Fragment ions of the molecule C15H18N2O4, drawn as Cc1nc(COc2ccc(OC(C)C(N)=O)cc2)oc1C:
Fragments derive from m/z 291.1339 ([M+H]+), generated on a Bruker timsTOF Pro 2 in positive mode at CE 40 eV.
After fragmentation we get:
strong (>30%): 110.0602 [C6H8NO+] 111.0679 [C6H9NO+]
medium (5-30%): 69.0336
weak (<5%): 68.0498 [C4H6N+] 82.0650 [C5H8N+]
